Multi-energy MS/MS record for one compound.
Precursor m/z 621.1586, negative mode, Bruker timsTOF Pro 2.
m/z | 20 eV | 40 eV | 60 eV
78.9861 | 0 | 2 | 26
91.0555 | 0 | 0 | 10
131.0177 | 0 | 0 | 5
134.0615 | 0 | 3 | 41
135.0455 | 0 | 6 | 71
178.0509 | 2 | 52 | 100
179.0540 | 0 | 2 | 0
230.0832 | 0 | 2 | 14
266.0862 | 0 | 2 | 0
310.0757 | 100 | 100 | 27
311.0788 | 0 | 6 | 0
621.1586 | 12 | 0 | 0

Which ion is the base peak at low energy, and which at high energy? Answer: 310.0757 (C14H16NO5S-) and 178.0509 (C9H8NO3-), respectively.
1. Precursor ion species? [2M-H]-
2. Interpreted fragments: 310.0757 C14H16NO5S-; 230.0832 C13H12NO3-; 178.0509 C9H8NO3-; 135.0455 C8H7O2-; 134.0615 C8H8NO-; 78.9861 CH3O2S-
3. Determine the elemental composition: C14H17NO5S
4. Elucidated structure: C(C(=O)NC1(C)CCS(=O)(=O)C1)c1cccc(C(=O)O)c1
5. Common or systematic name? 3-{[(3-methyl-1,1-dioxo-1lambda6-thiolan-3-yl)carbamoyl]methyl}benzoic acid
